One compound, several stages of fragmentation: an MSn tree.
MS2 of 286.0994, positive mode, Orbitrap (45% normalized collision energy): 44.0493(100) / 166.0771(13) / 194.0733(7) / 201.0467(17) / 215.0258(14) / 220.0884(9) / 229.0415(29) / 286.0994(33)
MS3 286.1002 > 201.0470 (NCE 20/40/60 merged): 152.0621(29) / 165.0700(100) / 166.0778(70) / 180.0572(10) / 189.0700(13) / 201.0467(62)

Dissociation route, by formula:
C17H17ClNO+ -(C4H7NO)-> C13H10Cl+
In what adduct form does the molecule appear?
[M+H]+
Give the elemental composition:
C17H16ClNO
What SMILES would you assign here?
CN1CC2c3ccccc3Oc3ccc(Cl)cc3C2C1
Best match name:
Asenapine
